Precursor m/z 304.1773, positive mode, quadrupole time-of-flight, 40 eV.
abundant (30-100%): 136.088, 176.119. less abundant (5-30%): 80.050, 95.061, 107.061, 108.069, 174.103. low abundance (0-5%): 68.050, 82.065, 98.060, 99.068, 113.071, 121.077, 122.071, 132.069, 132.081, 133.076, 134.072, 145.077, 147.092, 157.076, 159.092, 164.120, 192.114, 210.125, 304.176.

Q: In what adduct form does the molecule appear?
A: [M+H]+
Q: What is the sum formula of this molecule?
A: C15H21N5O2
Q: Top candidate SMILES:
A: C1C(Oc2cnn(CC)c2)C(O)CN1Cc1ncc(C)cn1
